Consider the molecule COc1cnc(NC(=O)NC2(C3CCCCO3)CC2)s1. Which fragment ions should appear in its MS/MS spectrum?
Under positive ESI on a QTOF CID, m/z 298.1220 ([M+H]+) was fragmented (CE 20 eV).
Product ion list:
| m/z | rel. int. | ion |
|---|---|---|
| 85.0649 | 5 | C5H9O+ |
| 125.0969 | 6 | C8H13O+ |
| 131.0279 | 6 | C4H7N2OS+ |
| 142.1234 | 100 | C8H16NO+ |
| 157.0074 | 39 | C5H5N2O2S+ |
| 298.1221 | 11 | C13H20N3O3S+ |
